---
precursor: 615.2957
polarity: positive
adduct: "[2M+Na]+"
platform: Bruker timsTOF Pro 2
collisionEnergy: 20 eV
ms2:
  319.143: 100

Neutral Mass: 296.1525
Formula: C18H20N2O2
